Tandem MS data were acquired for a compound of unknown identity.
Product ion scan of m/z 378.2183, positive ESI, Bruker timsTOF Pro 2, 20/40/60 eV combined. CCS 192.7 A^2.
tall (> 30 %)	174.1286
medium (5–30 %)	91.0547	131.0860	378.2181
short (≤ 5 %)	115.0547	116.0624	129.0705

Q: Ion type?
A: [M+H]+
Q: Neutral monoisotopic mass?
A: 377.2103
Q: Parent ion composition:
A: C23H28N3O2+
Q: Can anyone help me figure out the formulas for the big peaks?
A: 174.1286 C12H16N+; 131.0860 C10H11+; 129.0705 C10H9+; 91.0547 C7H7+
Q: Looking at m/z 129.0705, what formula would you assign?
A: C10H9+
Q: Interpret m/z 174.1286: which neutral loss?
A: C11H12N2O2
Q: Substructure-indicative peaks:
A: 91.0547 = benzyl/tropylium
Q: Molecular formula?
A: C23H27N3O2
Q: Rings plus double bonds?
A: 12
Q: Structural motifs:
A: amide, lactam, tertiary amine, benzene ring, pyrrolidine
Q: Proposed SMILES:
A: CC(C(=O)Nc1ccccc1N1CCCC1=O)N1CCC(c2ccccc2)C1
